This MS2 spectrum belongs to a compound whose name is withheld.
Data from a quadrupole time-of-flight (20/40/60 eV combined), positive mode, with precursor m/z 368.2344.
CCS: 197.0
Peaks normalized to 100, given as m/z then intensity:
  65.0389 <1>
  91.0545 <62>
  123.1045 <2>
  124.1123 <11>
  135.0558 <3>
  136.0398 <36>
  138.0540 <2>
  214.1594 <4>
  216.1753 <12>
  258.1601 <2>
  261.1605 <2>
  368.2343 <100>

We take [M+H]+, so the intact neutral weighs 368.2344 - 1.0073 = 367.2271 Da.
Mass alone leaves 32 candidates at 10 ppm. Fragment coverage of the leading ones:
C19H30FN3O3 0.0 ppm, 97%
C20H34NO3P -1.4 ppm, 93%
C21H34ClNO2 -1.9 ppm, 90%
C22H29N3O2 +3.1 ppm, 98%
C19H33N3O2S -6.1 ppm, 97%
Given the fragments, C22H29N3O2 is the most plausible formula (+3.1 ppm; RDBE 10).
Major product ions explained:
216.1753 C15H22N+, loss of C7H8N2O2
214.1594 C15H20N+, loss of C7H10N2O2
136.0398 C7H6NO2+, loss of C15H24N2
135.0558 C7H7N2O+, loss of C15H23NO
124.1123 C8H14N+, loss of C14H16N2O2
91.0545 C7H7+, loss of C15H23N3O2; benzyl/tropylium
Product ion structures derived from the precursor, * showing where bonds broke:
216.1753 *CC1(CC)CCN(Cc2ccccc2)CC1
214.1594 *CC1(CC)CCN(Cc2ccccc2)CC1
136.0398 *C(=O)c1cccn(C)c1=O
91.0545 *Cc1ccccc1
Structure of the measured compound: N-[(1-benzyl-4-ethylpiperidin-4-yl)methyl]-1-methyl-2-oxo-1,2-dihydropyridine-3-carboxamide, C22H29N3O2, CCC1(CNC(=O)c2cccn(C)c2=O)CCN(Cc2ccccc2)CC1.
